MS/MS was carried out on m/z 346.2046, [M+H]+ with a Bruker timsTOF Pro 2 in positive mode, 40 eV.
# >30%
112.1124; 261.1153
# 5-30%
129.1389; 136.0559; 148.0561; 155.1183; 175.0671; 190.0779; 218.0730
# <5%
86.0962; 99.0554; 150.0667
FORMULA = C18H24FN5O
SMILES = c1(-n2ncc(NC(=O)NCCN3CCC(C)C3)c2C)ccc(F)cc1
